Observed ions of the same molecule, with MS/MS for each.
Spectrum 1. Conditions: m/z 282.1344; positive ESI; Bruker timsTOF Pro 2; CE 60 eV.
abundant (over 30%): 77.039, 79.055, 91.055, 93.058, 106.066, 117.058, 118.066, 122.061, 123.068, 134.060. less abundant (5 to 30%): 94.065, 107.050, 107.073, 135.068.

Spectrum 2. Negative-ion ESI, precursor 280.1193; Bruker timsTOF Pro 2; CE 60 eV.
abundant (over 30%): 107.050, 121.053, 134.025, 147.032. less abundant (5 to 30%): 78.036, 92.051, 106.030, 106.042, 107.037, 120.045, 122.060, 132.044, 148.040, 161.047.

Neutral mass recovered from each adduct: 281.1271 from 282.1344 as [M+H]+, 281.1266 from 280.1193 as [M-H]-.
Q: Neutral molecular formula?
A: C14H19NO5
Q: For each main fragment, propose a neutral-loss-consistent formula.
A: from the [M-H]- precursor, 148.040 C8H6NO2-, 134.025 C7H4NO2-, 132.044 C8H6NO-, 120.045 C7H6NO-, 107.050 C7H7O-
Q: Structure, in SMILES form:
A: Cc1cc(OCC(=O)O)ccc1NC(=O)COC(C)C
